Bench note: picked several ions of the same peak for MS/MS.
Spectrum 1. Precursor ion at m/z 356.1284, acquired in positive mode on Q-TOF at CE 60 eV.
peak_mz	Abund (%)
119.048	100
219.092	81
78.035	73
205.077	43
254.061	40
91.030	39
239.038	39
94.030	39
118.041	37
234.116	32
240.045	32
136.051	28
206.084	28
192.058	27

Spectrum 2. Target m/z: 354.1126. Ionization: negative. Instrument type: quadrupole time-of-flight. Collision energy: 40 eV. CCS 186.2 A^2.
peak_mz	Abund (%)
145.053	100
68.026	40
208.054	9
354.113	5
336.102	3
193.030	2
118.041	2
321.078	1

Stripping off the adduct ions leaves 355.1211 from 356.1284 as [M+H]+; 355.1199 from 354.1126 as [M-H]-.
From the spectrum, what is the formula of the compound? C18H18ClN5O. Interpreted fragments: from the [M+H]+ precursor, 239.038 C14H8ClN2+; 234.116 C16H14N2+; 192.058 C11H11ClN+; 91.030 C5H3N2+; 78.035 C5H4N+. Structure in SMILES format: CCc1ccc(Cl)c(CC)c1NC(=O)c1ccnc(-n2cncn2)c1.
